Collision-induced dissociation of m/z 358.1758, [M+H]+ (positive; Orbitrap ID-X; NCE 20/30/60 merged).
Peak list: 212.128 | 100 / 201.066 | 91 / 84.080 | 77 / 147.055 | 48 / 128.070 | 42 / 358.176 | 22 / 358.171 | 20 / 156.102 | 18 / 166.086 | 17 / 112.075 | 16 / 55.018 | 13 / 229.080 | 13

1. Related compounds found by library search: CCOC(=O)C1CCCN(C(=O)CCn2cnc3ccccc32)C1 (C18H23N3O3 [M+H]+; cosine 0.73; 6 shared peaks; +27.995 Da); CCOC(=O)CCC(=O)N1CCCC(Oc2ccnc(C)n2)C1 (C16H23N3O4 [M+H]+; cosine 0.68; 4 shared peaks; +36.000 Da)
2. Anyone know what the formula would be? C19H23N3O4
3. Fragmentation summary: 212.128 C11H18NO3+, 201.066 C11H9N2O2+, 147.055 C8H7N2O+, 128.070 C6H10NO2+, 84.080 C5H10N+
4. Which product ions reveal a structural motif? 84.080 = tetrahydropyridinium (piperidine type)
5. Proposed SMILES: C(=O)(CCn1cnc2ccccc2c1=O)N1CCCC(C(=O)OCC)C1
6. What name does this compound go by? ethyl 1-(3-(4-oxoquinazolin-3(4H)-yl)propanoyl)piperidine-3-carboxylate
